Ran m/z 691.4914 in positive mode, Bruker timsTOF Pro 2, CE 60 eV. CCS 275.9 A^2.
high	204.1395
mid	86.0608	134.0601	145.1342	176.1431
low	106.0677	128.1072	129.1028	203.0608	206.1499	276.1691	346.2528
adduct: [2M+H]+
formula: C20H31N3O2
fragments: 204.1395 C13H18NO+; 176.1431 C12H18N+; 134.0601 C8H8NO+; 86.0608 C4H8NO+
smiles: CC(=O)NC1CCCN(C(=O)c2cccc(NC(C)C(C)C)c2C)C1
